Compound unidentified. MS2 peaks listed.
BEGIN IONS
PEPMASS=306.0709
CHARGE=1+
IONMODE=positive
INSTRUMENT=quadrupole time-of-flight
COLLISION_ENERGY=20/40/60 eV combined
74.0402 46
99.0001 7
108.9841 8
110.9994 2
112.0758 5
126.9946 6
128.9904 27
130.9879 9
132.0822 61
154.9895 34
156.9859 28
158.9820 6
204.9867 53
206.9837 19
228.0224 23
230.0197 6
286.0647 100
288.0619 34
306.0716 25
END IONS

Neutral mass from [M+H]+: 306.0709 - 1.0073 = 305.0636 Da.
Mass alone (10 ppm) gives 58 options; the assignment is C13H14ClF2NO3, error +2.0 ppm, RDBE 6.
Explained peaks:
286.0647 C13H14ClFNO3+, loss of hydrogen fluoride (FH)
228.0224 C10H8ClFNO2+, loss of C3H7FO
204.9867 C8H4ClF2O2+, loss of C5H11NO
154.9895 C7H4ClO2+, loss of C6H11F2NO
128.9904 C6H3ClF+, loss of C7H12FNO3
Annotation: CC1COCCN1C(=O)c1cc(Cl)ccc1OC(F)F, C13H14ClF2NO3
Stereochemistry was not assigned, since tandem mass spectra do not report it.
